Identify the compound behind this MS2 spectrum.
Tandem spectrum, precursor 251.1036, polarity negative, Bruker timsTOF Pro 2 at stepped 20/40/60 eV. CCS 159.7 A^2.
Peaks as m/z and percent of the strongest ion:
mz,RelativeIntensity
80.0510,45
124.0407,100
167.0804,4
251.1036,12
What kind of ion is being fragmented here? [M-H]-
Give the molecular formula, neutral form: C12H16N2O4
Which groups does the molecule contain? carboxylic acid, amide, morpholine
Which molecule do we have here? 2-[4-(1-methyl-1H-pyrrole-2-carbonyl)morpholin-2-yl]acetic acid
2D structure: Cn1cccc1C(=O)N1CCOC(CC(=O)O)C1
